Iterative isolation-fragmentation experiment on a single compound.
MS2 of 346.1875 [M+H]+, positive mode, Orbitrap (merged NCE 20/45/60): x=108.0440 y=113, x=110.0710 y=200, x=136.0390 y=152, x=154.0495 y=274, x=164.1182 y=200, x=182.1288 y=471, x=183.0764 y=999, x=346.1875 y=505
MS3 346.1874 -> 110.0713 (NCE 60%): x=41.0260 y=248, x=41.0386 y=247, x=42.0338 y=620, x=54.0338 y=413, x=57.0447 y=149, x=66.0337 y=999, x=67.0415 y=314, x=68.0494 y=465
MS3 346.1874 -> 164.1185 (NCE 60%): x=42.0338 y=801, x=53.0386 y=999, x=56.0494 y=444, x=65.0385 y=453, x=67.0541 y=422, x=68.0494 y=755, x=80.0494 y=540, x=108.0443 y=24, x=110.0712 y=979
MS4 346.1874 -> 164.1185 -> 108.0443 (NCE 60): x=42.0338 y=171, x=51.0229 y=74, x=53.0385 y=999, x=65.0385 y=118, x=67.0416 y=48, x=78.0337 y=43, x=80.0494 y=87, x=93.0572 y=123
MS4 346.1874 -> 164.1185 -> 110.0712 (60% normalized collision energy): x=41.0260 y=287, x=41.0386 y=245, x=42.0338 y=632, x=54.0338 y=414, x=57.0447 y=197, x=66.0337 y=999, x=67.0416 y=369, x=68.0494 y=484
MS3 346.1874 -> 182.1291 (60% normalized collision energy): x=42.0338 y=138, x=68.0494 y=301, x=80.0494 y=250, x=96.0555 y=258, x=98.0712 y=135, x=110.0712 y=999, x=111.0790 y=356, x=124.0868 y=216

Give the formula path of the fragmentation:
C17H24N5O3+ -(C12H16N2O3)-> C5H8N3+
C17H24N5O3+ -(C8H10N2O3)-> C9H14N3+ -(C4H6)-> C5H8N3+
C17H24N5O3+ -(C8H8N2O2)-> C9H16N3O+
{"formula": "C17H23N5O3", "smiles": "Cc1nn(C)c(=O)c(C(=O)Nc2cc(C3CCCOC3)nn2C)c1C"}
